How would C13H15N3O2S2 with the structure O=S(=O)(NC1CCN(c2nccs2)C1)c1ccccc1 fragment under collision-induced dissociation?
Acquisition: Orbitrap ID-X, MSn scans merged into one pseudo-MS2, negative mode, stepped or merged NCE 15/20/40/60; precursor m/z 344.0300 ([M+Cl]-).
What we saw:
63.9623 Th / 132 O2S-; 64.9701 Th / 91 HO2S-; 78.9733 Th / 27 HNO2S-; 92.0505 Th / 110; 93.0346 Th / 25; 97.9944 Th / 93 C3H2N2S-; 113.0181 Th / 44 C4H5N2S-; 141.0015 Th / 476 C6H5O2S-; 156.0124 Th / 258 C6H6NO2S-; 196.0436 Th / 164 C9H10NO2S-; 308.0532 Th / 999 C13H14N3O2S2-
